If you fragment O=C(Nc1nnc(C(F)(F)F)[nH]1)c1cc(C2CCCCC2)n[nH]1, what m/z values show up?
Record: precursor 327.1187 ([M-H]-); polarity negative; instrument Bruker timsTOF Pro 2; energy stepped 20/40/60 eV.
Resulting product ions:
- 149.1087;4 "C9H13N2-"
- 151.0239;65 "C3H2F3N4-"
- 177.0030;43 "C4F3N4O-"
- 284.1140;8
- 327.1192;100 "C13H14F3N6O-"
